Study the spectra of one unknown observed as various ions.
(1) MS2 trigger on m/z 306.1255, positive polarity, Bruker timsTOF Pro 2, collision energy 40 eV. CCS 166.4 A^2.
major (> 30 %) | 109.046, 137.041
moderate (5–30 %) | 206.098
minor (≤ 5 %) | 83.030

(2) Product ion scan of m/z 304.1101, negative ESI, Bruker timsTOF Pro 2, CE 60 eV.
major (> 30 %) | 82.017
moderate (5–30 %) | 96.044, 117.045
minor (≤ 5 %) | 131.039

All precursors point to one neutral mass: 305.1182 from 306.1255 as [M+H]+, 305.1174 from 304.1101 as [M-H]-.
Molecular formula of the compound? C15H16FN3O3
Can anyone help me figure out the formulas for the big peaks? from the [M+H]+ precursor, 206.098 C12H13FNO+; 137.041 C8H6FO+; 109.046 C7H6F+
Structure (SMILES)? Cc1cc(C(=O)NC2COCC2Oc2cn[nH]c2)ccc1F
